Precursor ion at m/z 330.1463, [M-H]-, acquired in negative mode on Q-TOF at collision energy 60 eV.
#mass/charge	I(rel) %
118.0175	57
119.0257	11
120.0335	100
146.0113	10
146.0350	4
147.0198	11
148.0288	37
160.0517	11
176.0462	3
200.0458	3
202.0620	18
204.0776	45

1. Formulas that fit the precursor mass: C17H21N3O4 (+1.1 ppm), C9H25N5O6S (+3.1 ppm), C20H23ClFN (+9.9 ppm); 45 CHNOPSFCl formulas within 10 ppm
2. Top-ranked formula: C17H21N3O4
3. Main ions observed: 204.0776 C10H10N3O2-; 202.0620 C10H8N3O2-; 160.0517 C8H6N3O-; 148.0288 C7H4N2O2-; 147.0198 C7H3N2O2-; 120.0335 C6H4N2O-; 119.0257 C6H3N2O-; 118.0175 C6H2N2O-
4. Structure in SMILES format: COC1CC(N(C)C(=O)c2cnc3c(c2)NC(=O)CO3)C12CCC2
5. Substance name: N-{3-methoxyspiro[3.3]heptan-1-yl}-N-methyl-2-oxo-1H,2H,3H-pyrido[2,3-b][1,4]oxazine-7-carboxamide
